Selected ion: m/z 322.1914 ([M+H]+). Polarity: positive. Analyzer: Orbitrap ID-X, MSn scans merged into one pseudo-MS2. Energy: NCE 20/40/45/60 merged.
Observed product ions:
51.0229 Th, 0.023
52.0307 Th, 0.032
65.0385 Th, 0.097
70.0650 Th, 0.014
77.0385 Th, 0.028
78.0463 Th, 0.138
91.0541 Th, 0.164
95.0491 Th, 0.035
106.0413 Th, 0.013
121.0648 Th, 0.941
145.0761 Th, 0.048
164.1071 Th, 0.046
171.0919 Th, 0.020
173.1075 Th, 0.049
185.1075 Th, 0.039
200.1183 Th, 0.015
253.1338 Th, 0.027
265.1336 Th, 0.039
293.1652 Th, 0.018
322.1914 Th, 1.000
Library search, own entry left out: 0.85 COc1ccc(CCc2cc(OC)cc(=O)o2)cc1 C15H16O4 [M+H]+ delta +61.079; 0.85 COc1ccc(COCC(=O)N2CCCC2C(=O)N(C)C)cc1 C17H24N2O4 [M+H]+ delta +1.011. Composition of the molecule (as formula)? C20H23N3O. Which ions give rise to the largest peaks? 121.0648 C8H9O+; 91.0541 C7H7+; 78.0463 C6H6+. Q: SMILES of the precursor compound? COc1ccc(CN2CCCC(c3nc4ccccc4[nH]3)C2)cc1.
